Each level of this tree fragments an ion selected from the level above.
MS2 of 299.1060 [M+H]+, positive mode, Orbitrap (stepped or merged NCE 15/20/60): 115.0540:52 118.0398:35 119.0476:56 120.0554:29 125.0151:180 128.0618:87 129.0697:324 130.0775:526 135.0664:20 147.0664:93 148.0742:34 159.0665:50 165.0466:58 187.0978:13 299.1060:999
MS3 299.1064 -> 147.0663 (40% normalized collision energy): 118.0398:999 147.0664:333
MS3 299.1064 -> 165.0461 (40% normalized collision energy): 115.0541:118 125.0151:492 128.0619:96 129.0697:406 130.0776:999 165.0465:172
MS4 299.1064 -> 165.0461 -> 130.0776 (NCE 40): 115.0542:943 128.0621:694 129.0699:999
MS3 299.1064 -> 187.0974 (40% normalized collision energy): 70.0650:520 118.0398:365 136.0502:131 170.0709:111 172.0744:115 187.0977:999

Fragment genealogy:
C16H16ClN4+ -(C9H9Cl)-> C7H7N4+
C16H16ClN4+ -(C6H6N4)-> C10H10Cl+ -(Cl)-> C10H10+
C16H16ClN4+ -(C6H5Cl)-> C10H11N4+
Elemental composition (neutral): C16H15ClN4. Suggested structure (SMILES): Clc1ccc(C2CCCN2c2ncnc3[nH]ccc23)cc1.
